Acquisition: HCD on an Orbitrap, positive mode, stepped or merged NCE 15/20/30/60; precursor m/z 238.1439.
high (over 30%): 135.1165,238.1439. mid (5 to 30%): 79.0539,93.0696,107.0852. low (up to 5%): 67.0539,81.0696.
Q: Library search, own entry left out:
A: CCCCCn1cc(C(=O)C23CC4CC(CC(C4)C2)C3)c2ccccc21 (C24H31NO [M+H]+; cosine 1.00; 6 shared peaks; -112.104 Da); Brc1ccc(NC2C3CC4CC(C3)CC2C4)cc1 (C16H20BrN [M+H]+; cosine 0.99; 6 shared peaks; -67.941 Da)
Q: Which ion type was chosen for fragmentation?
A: [M+H]+
Q: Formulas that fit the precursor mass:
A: C13H19NO3 (+0.5 ppm), C11H21F2NS (+1.5 ppm), C6H19N7OS (-2.3 ppm), C10H20FNO4 (-4.3 ppm), C7H20N5O2P (+4.9 ppm); 6 CHNOPSFCl formulas within 5 ppm
Q: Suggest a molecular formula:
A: C13H19NO3
Q: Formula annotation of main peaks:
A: 135.1165 C10H15+, 107.0852 C8H11+, 93.0696 C7H9+
Q: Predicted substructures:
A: carboxylic acid, amide
Q: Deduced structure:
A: C(=O)(O)CNC(=O)C12CC3CC(CC(C3)C1)C2
Q: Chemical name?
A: 1-adamantecarboxylic acid glycine
